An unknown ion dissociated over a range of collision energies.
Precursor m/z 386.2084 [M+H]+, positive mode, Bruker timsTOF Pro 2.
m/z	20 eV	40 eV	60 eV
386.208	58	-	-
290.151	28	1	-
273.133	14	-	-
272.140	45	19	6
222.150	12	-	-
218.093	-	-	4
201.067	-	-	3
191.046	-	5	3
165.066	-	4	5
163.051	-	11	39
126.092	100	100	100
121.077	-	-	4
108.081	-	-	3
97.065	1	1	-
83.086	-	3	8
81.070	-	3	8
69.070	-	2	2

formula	C21H27N3O4
smiles	Cn1c(=O)oc2cc(NC(=O)C3CCC(NC(=O)C4CCCC4)CC3)ccc21
name	4-cyclopentaneamido-N-(3-methyl-2-oxo-2,3-dihydro-1,3-benzoxazol-6-yl)cyclohexane-1-carboxamide
